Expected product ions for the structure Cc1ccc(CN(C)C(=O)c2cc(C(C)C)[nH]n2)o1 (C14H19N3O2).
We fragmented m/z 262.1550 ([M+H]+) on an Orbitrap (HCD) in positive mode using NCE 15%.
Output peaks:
95.0488/1.00 155.0812/0.14 168.1129/0.66 180.1130/0.20
